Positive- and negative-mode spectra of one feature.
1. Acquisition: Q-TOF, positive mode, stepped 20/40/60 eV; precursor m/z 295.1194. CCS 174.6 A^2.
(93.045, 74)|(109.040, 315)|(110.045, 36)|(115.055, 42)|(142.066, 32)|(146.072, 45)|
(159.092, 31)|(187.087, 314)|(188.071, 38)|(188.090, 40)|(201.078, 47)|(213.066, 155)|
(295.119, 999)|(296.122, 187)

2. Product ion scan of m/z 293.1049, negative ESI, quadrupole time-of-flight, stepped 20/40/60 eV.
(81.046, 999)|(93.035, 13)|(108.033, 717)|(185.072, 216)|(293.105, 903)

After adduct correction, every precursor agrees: 294.1121 from 295.1194 as [M+H]+, 294.1122 from 293.1049 as [M-H]-.
{"formula": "C16H14N4O2", "fragments": "from the [M+H]+ precursor, 213.066 C12H9N2O2+, 201.078 C10H9N4O+, 187.087 C11H11N2O+, 109.040 C5H5N2O+, 93.045 C5H5N2+", "smiles": "Cc1[nH]ncc1C(=O)Nc1ccc(Oc2ccccc2)nc1"}
